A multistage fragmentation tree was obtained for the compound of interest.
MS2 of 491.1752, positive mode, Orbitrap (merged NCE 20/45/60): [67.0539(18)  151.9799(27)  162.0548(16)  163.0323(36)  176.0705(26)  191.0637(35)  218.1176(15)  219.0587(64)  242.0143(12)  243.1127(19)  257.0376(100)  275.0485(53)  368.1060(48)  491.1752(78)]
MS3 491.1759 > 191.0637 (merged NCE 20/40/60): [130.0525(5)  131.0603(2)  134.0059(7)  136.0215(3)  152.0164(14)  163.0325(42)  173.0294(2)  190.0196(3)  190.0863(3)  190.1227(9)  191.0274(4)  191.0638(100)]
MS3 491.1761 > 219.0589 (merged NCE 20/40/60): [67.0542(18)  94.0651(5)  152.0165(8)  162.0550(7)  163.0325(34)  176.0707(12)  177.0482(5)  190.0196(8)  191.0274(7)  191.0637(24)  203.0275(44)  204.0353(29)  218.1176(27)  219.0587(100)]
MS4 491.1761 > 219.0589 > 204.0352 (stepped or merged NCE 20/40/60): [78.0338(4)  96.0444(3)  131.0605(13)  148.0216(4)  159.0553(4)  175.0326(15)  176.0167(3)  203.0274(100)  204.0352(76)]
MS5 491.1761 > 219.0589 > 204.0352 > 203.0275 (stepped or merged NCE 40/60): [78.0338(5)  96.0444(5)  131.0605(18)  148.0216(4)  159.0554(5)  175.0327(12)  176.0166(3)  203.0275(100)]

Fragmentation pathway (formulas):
C26H27N4O4S+ -(C15H16N2O3)-> C11H11N2OS+ -(CH3)-> C10H8N2OS+ -(H)-> C10H7N2OS+
{"adduct": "[M+H]+", "formula": "C26H26N4O4S", "smiles": "COc1cccc(-n2c(N3CCCC(C(=O)Nc4cccc(OC)c4)C3)nc3ccsc3c2=O)c1", "name": "N-(3-METHOXYPHENYL)-1-[3-(3-METHOXYPHENYL)-4-OXO-3H,4H-THIENO[3,2-D]PYRIMIDIN-2-YL]PIPERIDINE-3-CARBOXAMIDE"}
